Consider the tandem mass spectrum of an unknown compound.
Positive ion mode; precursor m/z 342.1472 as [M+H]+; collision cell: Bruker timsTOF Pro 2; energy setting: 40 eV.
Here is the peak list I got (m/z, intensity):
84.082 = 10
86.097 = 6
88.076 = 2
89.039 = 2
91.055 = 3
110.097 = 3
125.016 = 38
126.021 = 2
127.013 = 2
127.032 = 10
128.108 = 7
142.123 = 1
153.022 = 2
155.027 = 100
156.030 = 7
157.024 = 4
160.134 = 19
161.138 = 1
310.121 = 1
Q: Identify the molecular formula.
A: C17H24ClNO4
Q: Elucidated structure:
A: COCC1CN(C(=O)Cc2cc(Cl)ccc2OC)CC(C)(C)O1
